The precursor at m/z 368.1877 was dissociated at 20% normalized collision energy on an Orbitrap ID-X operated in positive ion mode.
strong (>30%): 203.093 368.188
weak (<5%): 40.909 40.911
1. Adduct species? [M+H]+
2. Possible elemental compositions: C20H22FN5O (-1.1 ppm), C22H26ClN3 (-3.0 ppm), C15H31ClN3O3P (+3.5 ppm), C17H23F2N5O2 (-4.2 ppm); 23 CHNOPSFCl formulas within 5 ppm
3. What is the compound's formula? C20H22FN5O
4. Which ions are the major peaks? 203.093 C10H11N4O+
5. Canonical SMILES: CC(C)c1nnc2ccc(NC(=O)NC3CC(c4cccc(F)c4)C3)cn12
